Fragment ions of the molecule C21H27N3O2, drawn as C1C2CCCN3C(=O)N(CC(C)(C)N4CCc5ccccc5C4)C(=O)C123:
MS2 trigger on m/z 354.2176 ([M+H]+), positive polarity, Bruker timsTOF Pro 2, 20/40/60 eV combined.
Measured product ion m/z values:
- tall (above 30% of base peak): 134.0973 [C9H12N+] 167.0823 [C8H11N2O2+] 221.1289 [C12H17N2O2+] 354.2183 [C21H28N3O2+]
- medium (5-30%): 96.0814 [C6H10N+] 105.0704 [C8H9+] 117.0706 [C9H9+] 179.0823 [C9H11N2O2+]
